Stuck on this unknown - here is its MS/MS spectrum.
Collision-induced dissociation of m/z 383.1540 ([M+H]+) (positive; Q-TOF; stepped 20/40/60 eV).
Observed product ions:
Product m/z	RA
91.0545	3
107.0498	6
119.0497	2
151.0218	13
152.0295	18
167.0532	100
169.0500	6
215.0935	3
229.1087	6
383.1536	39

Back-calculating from [M+H]+, 383.1540 - 1.0073 yields a neutral mass of 382.1467 Da.
Elemental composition C20H22N4O2S (+1.0 ppm, RDBE 12), picked from 113 formulas within 10 ppm.
Formulas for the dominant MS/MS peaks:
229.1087 C12H13N4O+, loss of C8H10OS
169.0500 C9H5N4+, loss of C11H18O2S
167.0532 C9H11OS+, loss of C11H12N4O
151.0218 C8H7OS+, loss of C12H16N4O
107.0498 C7H7O+, loss of C13H16N4OS
91.0545 C7H7+, loss of C13H16N4O2S; benzyl/tropylium
The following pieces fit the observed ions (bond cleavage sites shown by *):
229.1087 *CN(C)c1ccc(-c2nc(C)cc(=O)[nH]2)cn1
167.0532 *Cc1ccc(SC)c(OC)c1
151.0218 *c1ccc(SC)c(OC)c1
107.0498 *c1ccc(*)c(OC)c1
Best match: COc1cc(CN(C)c2ccc(-c3nc(C)cc(=O)[nH]3)cn2)ccc1SC [C20H22N4O2S]
